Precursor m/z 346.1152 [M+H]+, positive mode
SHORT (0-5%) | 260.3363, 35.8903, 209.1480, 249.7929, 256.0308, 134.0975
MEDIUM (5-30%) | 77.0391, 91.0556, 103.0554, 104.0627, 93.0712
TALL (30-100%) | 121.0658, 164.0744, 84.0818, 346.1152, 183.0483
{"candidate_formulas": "C18H14F3N3O (-2.8 ppm), C15H23NO4S2 (+3.1 ppm), C14H18F2N3O3P (+7.4 ppm), C17H19ClF3NO (-8.1 ppm), C18H17F2N3S (-9.3 ppm); 73 CHNOPSFCl formulas within 10 ppm", "formula": "C15H23NO4S2", "fragments": "183.0483 C9H11O2S+; 164.0744 C6H14NO2S+; 91.0556 C7H7+; 84.0818 C5H10N+; 77.0391 C6H5+", "smiles": "CC(c1ccc(S(C)(=O)=O)cc1)N1CCCC(S(C)(=O)=O)C1", "instrument": "Bruker timsTOF Pro 2", "collision_energy": "stepped 20/40/60 eV", "ccs": "199.3"}
